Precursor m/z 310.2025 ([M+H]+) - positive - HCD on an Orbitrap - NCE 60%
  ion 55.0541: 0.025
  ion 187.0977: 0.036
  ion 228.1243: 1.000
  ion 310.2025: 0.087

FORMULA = C18H23N5
PRECURSOR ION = C18H24N5+
SMILES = Cc1cc(C)c2c(n1)nn1c(NC3CCCCC3)cc(C)nc21
